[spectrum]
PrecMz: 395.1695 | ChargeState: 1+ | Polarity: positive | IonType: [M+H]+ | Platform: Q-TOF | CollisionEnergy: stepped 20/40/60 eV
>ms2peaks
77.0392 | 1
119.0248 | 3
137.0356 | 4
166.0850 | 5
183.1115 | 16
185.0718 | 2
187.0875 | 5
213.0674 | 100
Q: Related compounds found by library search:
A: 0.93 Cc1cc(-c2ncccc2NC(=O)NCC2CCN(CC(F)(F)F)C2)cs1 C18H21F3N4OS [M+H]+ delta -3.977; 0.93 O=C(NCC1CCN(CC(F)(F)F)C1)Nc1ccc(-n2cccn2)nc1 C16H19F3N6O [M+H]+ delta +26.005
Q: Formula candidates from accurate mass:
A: C19H21F3N4O2 (+1.4 ppm), C11H23ClN10O4 (+7.6 ppm), C24H21F3N2 (-8.8 ppm); 120 CHNOPSFCl formulas within 10 ppm
Q: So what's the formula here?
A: C19H21F3N4O2
Q: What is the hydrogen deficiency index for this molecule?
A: 10
Q: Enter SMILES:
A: c1(Oc2ccccc2)cc(NC(=O)NCC2CCN(CC(F)(F)F)C2)ccn1
